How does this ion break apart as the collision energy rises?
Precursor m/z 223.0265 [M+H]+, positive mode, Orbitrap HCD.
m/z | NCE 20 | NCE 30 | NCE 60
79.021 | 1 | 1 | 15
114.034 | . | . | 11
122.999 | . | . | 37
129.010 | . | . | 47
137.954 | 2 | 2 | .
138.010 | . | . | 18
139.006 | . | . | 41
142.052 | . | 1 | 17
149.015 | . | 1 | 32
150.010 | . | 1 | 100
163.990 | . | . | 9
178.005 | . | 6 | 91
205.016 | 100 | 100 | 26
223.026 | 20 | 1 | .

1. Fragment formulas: 205.016 C10H6ClN2O+; 142.052 C9H6N2+
2. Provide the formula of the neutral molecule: C10H7ClN2O2
3. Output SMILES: O=C(O)c1cn[nH]c1-c1cccc(Cl)c1
